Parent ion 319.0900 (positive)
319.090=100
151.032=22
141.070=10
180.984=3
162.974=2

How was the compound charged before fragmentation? [M+H]+
Possible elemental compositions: C19H14N2OS (+0.1 ppm), C10H18Cl2F2N4O (+0.5 ppm), C9H18ClF2N4O2P (+1.0 ppm); 36 CHNOPSFCl formulas within 5 ppm
Formula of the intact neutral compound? C19H14N2OS
Which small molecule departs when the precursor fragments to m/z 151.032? C12H8O
Which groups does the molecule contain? amide, benzene ring, thiazole
Proposed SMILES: O=C(Cc1cccc2ccccc12)Nc1ccc2scnc2c1
Instrument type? Orbitrap ID-X
Which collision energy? 20% (normalized)
